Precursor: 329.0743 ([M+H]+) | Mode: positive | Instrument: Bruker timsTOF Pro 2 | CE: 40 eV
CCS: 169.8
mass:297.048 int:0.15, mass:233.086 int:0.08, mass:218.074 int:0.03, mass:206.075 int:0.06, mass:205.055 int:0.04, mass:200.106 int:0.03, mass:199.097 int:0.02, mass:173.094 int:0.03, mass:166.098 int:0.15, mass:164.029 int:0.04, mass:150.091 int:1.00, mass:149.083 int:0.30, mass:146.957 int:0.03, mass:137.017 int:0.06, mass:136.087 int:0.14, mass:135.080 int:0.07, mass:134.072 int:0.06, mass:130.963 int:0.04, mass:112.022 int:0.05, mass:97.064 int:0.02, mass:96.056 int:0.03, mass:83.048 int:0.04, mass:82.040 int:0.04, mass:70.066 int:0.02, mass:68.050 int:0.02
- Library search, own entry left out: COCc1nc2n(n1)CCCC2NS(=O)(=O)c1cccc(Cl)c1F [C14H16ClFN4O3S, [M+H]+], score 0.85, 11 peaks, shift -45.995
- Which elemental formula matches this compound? C12H16N4O3S2
- Which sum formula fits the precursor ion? C12H17N4O3S2+
- Neutral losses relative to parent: CH4O (methanol) to 297.048
- Proposed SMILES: COCc1nc2n(n1)CCCC2NS(=O)(=O)c1cccs1
- Record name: N-[2-(methoxymethyl)-5H,6H,7H,8H-[1,2,4]triazolo[1,5-a]pyridin-8-yl]thiophene-2-sulfonamide
